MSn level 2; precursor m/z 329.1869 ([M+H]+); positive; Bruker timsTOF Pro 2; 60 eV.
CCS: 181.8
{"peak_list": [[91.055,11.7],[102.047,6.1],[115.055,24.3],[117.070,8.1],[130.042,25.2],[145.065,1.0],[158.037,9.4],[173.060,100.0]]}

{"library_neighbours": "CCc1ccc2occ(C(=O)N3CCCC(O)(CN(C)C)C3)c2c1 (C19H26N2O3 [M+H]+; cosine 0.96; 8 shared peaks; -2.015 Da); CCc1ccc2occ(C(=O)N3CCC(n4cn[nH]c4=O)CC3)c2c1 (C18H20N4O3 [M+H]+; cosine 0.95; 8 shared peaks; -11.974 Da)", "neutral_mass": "328.1787", "candidate_formulas": "C16H31ClF2S (-2.1 ppm), C9H25FN8O2S (-2.7 ppm), C19H24N2O3 (+2.8 ppm), C14H30F2N2S2 (-6.8 ppm), C24H24O (-9.4 ppm); 37 CHNOPSFCl formulas within 10 ppm", "formula": "C19H24N2O3", "precursor_ion": "C19H25N2O3+", "fragments": "173.060 C11H9O2+; 130.042 C9H6O+; 115.055 C9H7+", "diagnostic_ions": "91.055 = benzyl/tropylium", "name": "1'-(5-ethyl-1-benzofuran-3-carbonyl)-[1,3'-bipyrrolidin]-3-ol", "smiles": "CCc1ccc2occ(C(=O)N3CCC(N4CCC(O)C4)C3)c2c1"}
